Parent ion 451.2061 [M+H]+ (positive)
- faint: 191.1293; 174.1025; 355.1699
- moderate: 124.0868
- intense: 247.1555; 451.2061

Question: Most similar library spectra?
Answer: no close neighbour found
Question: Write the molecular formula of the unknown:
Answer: C21H25F3N6O2
Question: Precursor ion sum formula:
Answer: C21H26F3N6O2+
Question: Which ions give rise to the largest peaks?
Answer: 247.1555 C13H19N4O+
Question: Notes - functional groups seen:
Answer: amide; methoxy; pyridine; pyrrolidine; pyrimidine; trifluoromethyl
Question: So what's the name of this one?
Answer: Leniolisib
Question: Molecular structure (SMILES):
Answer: CCC(=O)N1CCC(Nc2ncnc3c2CN(c2cnc(OC)c(C(F)(F)F)c2)CC3)C1
Question: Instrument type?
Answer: Orbitrap ID-X
Question: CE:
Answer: NCE 20
